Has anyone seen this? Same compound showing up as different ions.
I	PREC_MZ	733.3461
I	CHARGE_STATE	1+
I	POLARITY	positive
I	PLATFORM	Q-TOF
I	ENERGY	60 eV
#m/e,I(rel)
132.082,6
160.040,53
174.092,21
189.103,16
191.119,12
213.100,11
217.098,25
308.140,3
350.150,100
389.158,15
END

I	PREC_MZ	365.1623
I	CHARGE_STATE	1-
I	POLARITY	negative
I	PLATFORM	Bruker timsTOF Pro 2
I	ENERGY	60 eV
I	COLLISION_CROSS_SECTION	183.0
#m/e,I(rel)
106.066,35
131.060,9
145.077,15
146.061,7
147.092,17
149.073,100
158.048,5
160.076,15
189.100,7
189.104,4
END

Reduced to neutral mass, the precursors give 366.1694 from 733.3461 as [2M+H]+, 366.1696 from 365.1623 as [M-H]-.
Q: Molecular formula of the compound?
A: C20H22N4O3
Q: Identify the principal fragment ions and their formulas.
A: from the [2M+H]+ precursor, 350.150 C20H20N3O3+; 217.098 C12H13N2O2+; 189.103 C11H13N2O+; 174.092 C11H12NO+; 160.040 C9H6NO2+
Q: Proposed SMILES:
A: CC(=O)Nc1cccc2c1CCN(C(=O)Nc1ccc(C)c(C(N)=O)c1)C2
